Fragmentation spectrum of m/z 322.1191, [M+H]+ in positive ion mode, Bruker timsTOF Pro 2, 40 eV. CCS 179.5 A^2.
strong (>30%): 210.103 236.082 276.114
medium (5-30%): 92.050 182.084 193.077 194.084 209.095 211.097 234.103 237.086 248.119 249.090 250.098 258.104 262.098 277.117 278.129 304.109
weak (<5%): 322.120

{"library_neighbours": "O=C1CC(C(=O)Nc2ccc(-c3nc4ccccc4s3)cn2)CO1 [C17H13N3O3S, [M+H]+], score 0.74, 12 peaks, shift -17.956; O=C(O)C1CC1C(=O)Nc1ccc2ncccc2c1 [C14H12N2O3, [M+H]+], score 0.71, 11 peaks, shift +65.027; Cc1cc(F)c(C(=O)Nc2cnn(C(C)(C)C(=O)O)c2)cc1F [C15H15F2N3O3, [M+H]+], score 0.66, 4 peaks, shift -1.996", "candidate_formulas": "C11H21ClN5O2P (-1.0 ppm), C18H15N3O3 (+1.5 ppm), C16H17F2N3S (+2.2 ppm), C7H18ClF2N7O3 (-3.0 ppm); 53 CHNOPSFCl formulas within 10 ppm", "formula": "C18H15N3O3", "fragments": "276.114 C17H14N3O+; 236.082 C14H10N3O+; 210.103 C13H12N3+", "smiles": "O=C(O)C1CC1C(=O)Nc1cccc(-c2nc3ccccc3[nH]2)c1", "name": "2-{[3-(1H-1,3-benzodiazol-2-yl)phenyl]carbamoyl}cyclopropane-1-carboxylic acid"}
